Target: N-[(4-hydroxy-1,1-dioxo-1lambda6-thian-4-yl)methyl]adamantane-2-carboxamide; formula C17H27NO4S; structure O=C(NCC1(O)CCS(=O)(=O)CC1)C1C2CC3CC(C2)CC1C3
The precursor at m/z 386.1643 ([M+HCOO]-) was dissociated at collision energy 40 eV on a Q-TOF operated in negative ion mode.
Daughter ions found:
strong (>30%): 276.1967 340.1585
medium (5-30%): 178.1236 248.1652
weak (<5%): 93.0013 192.1392 246.1501 312.1274
CCS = 191.5
